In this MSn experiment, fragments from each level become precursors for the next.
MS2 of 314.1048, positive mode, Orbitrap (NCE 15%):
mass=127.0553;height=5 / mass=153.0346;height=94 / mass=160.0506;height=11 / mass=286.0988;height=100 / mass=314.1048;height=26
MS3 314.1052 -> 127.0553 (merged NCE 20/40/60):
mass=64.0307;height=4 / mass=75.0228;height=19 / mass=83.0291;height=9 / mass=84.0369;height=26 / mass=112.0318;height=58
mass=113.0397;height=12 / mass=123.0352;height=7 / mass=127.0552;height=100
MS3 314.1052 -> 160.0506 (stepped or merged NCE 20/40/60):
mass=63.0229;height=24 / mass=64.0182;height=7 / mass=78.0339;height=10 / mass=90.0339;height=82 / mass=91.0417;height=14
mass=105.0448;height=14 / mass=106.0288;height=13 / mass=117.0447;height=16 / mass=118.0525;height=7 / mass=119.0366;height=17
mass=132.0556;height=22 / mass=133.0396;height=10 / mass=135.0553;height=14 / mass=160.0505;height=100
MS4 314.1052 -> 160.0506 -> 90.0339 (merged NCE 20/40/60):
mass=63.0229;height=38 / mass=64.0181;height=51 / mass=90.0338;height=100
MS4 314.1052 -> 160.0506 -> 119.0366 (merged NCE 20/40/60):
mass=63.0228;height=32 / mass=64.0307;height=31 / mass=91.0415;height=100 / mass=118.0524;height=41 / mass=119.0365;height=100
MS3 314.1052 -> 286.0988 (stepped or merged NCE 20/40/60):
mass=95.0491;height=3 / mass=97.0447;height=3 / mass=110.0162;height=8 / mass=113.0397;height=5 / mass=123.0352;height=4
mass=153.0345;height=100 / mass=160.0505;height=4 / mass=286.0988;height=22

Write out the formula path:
C15H13FN5O2+ -(C8H5N5O)-> C7H8FO+
C15H13FN5O2+ -(N2)-> C15H13FN3O2+
Question: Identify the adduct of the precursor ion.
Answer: [M+H]+
Question: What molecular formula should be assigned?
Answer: C15H12FN5O2
Question: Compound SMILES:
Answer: COc1ccc(C(=O)Nc2cccc(-c3nn[nH]n3)c2)c(F)c1
